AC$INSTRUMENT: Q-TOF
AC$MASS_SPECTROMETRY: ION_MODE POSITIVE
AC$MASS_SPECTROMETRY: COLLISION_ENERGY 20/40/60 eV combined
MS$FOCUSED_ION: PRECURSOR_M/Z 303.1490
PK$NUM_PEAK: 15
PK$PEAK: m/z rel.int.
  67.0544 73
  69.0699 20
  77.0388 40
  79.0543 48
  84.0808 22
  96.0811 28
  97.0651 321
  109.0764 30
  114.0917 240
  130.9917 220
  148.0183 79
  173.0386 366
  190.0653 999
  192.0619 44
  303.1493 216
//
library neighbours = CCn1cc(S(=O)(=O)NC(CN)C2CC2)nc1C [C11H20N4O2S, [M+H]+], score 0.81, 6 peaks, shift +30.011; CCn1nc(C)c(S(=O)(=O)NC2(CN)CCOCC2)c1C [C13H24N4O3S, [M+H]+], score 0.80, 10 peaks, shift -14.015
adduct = [M+H]+
neutral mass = 302.1413
candidate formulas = C12H22N4O3S (+1.5 ppm), C10H19FN8S (-6.7 ppm), C15H24FO3P (-9.9 ppm); 31 CHNOPSFCl formulas within 10 ppm
formula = C12H22N4O3S
groups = primary amine, sulfonamide, imidazole
smiles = CC(C)n1cnc(S(=O)(=O)NC2(CN)CCOCC2)c1
